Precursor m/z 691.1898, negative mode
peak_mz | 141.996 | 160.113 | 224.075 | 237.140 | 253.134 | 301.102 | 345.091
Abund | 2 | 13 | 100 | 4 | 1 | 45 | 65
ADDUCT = [2M-H]-
FORMULA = C17H18N2O4S
PRECURSOR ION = C34H35N4O8S2-
FRAGMENTS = 345.091 C17H17N2O4S-; 224.075 C11H14NO2S-; 160.113 C11H14N-
GROUPS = carboxylic acid, aniline nitrogen, sulfonamide, benzene ring, pyridine
SMILES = S(=O)(=O)(c1cc(C(=O)O)ccn1)N1CC(C(C)C)c2ccccc21
INSTRUMENT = Bruker timsTOF Pro 2
COLLISION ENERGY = 40 eV
CCS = 247.2
